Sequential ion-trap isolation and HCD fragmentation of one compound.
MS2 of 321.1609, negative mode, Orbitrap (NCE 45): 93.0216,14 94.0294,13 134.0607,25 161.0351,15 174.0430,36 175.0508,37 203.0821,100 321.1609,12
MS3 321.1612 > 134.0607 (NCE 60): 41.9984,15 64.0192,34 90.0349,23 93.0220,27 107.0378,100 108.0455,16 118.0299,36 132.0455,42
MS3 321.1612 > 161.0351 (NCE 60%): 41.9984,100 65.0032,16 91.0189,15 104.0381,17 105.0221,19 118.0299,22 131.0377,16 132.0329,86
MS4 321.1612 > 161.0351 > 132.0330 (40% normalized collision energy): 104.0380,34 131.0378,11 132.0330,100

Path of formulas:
C20H21N2O2- -(C12H13NO)-> C8H8NO-
C20H21N2O2- -(C12H16)-> C8H5N2O2- -(CHO)-> C7H4N2O-
- Which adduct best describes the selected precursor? [M-H]-
- Molecular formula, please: C20H22N2O2
- Deduced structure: Cc1ccccc1C1CC(N(C(=O)c2cncc(O)c2)C2CC2)C1
